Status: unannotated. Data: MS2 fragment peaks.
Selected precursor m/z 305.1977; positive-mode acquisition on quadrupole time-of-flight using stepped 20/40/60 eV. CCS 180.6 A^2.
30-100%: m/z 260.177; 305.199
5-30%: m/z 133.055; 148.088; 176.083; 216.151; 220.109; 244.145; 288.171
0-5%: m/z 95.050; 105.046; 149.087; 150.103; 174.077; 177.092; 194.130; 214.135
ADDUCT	[M+H]+
PRECURSOR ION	C16H25N4O2+
FORMULA	C16H24N4O2
GROUPS	amide; primary amine; aniline nitrogen; pyridine; morpholine
NAME	1-amino-N-[2-methyl-6-(morpholin-4-yl)pyridin-3-yl]cyclopentane-1-carboxamide
SMILES	Cc1nc(N2CCOCC2)ccc1NC(=O)C1(N)CCCC1
